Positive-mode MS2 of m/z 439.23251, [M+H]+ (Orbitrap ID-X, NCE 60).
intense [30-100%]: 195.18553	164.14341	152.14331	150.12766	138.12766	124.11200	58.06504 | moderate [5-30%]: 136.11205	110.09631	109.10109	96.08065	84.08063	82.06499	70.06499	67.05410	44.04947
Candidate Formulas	C19H39ClN4OS2 (-0.3 ppm), C15H29F3N10S (+0.7 ppm), C22H29F3N4O2 (+2.2 ppm), C12H27F5N10O2 (+3.1 ppm), C16H32ClFN8O3 (-4.0 ppm); 57 CHNOPSFCl formulas within 5 ppm
Formula	C22H29F3N4O2
Fragments	195.18553 C12H23N2+, 152.14331 C10H18N+, 150.12766 C10H16N+, 138.12766 C9H16N+, 58.06504 C3H8N+
Smiles	CC(C(=O)N1CC(=O)Nc2cc(C(F)(F)F)ccc21)N1CCCC2(CCN(C)CC2)C1
